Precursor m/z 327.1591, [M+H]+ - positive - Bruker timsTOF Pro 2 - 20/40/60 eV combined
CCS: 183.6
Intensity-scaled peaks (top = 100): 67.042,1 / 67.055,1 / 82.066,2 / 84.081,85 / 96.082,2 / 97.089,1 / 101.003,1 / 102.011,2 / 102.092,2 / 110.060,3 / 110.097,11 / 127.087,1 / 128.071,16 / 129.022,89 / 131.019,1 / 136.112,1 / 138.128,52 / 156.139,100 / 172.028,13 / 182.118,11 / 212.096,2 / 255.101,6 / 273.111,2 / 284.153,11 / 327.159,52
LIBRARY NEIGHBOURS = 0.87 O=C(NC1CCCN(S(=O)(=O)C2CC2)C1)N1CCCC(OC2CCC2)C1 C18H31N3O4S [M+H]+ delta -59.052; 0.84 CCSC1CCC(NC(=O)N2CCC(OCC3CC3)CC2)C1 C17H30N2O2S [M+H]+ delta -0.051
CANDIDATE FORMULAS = C15H23ClN4O2 (+2.7 ppm), C14H28Cl2N2O2 (-2.9 ppm), C8H17F3N10O (-6.3 ppm), C12H27ClN4O2S (-7.7 ppm); 44 CHNOPSFCl formulas within 10 ppm
FORMULA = C15H23ClN4O2
PRECURSOR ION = C15H24ClN4O2+
DIAGNOSTIC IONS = 84.081 = tetrahydropyridinium (piperidine type)
SMILES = Cn1cc(Cl)c(CNC(=O)N2CCC(OC3CCC3)CC2)n1
